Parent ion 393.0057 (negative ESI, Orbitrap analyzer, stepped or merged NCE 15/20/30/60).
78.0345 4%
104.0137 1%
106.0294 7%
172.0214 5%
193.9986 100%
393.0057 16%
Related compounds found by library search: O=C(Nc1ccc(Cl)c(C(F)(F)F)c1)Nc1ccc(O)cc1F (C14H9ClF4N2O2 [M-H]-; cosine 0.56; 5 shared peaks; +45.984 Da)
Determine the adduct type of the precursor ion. [M-H]-
Q: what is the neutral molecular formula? C15H8ClF5N2O3
Key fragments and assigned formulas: 193.9986 C7H4ClF3N-; 172.0214 C7H4F2NO2-; 106.0294 C6H4NO-; 78.0345 C5H4N-
Detected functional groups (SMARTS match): urea; benzene ring; trifluoromethyl; aryl chloride
Please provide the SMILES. N(C(=O)Nc1ccc2c(c1)OC(F)(F)O2)c1ccc(Cl)c(C(F)(F)F)c1
